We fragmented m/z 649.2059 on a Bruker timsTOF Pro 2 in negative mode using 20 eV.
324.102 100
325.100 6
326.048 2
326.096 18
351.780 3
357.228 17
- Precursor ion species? [2M-H]-
- neutral_monoisotopic_mass: 325.1081
- Identify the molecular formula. C16H20ClNO4
- Peak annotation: 324.102 C16H19ClNO4-
